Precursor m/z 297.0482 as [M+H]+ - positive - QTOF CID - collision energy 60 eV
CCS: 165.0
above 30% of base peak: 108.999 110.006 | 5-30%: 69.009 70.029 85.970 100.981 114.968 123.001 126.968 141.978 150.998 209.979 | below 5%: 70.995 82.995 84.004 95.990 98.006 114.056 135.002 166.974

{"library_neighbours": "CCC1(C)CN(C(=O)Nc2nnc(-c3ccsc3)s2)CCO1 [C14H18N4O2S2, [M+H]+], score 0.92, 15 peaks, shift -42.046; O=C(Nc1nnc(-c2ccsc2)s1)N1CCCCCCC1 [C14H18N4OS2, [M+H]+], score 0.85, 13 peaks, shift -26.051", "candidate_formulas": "C13H7F3N2O3 (+0.2 ppm), C11H12N4O2S2 (+2.6 ppm), C19H5FN2O (+7.9 ppm); 70 CHNOPSFCl formulas within 10 ppm", "formula": "C11H12N4O2S2", "fragments": "209.979 C7H4N3OS2+; 166.974 C6H3N2S2+; 70.029 C3H4NO+; 69.009 C2HN2O+", "smiles": "O=C(Nc1nnc(-c2ccsc2)s1)N1CCOCC1"}
